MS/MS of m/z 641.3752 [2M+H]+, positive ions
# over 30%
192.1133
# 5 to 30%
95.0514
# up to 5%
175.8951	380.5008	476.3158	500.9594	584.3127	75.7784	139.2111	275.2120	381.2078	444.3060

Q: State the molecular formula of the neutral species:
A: C16H24N4O3
Q: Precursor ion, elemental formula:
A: C32H49N8O6+
Q: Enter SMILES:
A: Cn1nc(C2CC(O)C(CNC(=O)C=C3CCC3)C2)n(C)c1=O
Q: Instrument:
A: Bruker timsTOF Pro 2
Q: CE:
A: 60 eV
Q: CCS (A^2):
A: 253.8
